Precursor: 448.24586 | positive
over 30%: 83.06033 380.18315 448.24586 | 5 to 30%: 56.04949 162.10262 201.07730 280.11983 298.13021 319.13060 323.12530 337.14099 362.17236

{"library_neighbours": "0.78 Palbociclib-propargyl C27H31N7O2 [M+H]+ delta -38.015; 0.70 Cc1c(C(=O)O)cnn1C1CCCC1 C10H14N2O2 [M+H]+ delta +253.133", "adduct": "[M+H]+", "formula": "C24H29N7O2", "fragments": "380.18315 C19H22N7O2+; 319.13060 C17H15N6O+; 162.10262 C9H12N3+; 83.06033 C4H7N2+; 56.04949 C3H6N+", "class": "Diazinanes / Piperazines", "smiles": "CC(=O)c1c(C)c2cnc(Nc3ccc(N4CCNCC4)cn3)nc2n(C2CCCC2)c1=O", "name": "Palbociclib", "instrument": "Orbitrap ID-X, MSn scans merged into one pseudo-MS2", "collision_energy": "merged NCE 20/40/45/60"}
